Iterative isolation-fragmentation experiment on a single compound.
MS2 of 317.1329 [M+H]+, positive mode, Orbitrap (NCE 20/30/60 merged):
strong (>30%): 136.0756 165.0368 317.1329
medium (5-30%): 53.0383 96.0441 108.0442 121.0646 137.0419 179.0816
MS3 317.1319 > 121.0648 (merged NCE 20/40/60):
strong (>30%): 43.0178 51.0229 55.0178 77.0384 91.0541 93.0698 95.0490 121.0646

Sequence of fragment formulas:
C17H21N2O2S+ -(C9H12N2OS)-> C8H9O+
Formula	C17H20N2O2S
Smiles	c1(C(CC)=NNC(=O)c2csc3c2CCCC3)ccc(C)o1
